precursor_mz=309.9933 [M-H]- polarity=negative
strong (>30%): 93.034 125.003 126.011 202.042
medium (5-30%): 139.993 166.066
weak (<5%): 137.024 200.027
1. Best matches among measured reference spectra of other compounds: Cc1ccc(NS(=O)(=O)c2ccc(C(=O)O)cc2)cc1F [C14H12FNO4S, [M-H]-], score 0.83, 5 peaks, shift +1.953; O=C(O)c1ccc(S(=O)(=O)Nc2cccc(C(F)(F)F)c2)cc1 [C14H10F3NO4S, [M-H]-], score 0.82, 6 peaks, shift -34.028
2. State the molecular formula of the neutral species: C13H10ClNO4S
3. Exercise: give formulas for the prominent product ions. 126.011 C6H5ClN-, 93.034 C6H5O-
4. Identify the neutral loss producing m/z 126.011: C7H4O4S
5. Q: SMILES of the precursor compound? O=C(O)c1ccc(S(=O)(=O)Nc2ccc(Cl)cc2)cc1
6. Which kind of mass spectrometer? Orbitrap ID-X
7. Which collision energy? NCE 60%
